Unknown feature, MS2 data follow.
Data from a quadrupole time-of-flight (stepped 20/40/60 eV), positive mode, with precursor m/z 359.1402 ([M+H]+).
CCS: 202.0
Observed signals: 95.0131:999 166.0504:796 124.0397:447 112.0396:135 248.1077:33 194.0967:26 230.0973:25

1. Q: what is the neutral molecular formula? C22H18N2O3
2. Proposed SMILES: O=C(CCNC(=O)c1ccco1)Nc1cccc(C#Cc2ccccc2)c1
